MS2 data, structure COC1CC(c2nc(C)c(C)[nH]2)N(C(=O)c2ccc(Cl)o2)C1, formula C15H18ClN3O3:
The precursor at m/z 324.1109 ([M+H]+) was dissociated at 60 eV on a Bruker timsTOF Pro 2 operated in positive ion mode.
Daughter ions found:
	147.0918 ... 100 = C9H11N2+
	128.9740 ... 87 = C5H2ClO2+
	132.0684 ... 30 = C8H8N2+
	72.9844 ... 16 = C3H2Cl+
	131.0609 ... 16 = C8H7N2+
	123.0921 ... 8 = C7H11N2+
	146.0839 ... 8 = C9H10N2+
	78.0344 ... 8 = C5H4N+
